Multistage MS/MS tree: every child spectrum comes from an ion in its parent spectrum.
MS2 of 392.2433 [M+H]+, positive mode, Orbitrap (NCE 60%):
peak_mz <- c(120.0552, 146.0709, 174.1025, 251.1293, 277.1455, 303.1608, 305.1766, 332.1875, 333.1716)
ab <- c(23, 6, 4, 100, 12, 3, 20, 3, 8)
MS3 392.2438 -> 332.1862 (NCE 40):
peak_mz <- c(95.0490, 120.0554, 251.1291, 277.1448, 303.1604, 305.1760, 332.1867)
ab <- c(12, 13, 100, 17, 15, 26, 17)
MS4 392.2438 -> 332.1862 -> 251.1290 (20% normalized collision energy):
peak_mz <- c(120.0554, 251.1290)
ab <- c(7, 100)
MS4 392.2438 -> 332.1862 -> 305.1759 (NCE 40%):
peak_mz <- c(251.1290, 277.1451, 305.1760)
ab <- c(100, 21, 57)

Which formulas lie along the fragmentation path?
C23H30N5O+ -(C3H8O)-> C20H22N5+ -(C5H7N)-> C15H15N4+
C23H30N5O+ -(C3H8O)-> C20H22N5+ -(CHN)-> C19H21N4+
Which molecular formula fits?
C23H29N5O
Output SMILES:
Cc1ccc(-c2cc3c(N4CCC(C(=O)NC(C)C)CC4)nccn3n2)c(C)c1
Annotated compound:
1-[2-(2,4-DIMETHYLPHENYL)PYRAZOLO[1,5-A]PYRAZIN-4-YL]-N-(PROPAN-2-YL)PIPERIDINE-4-CARBOXAMIDE
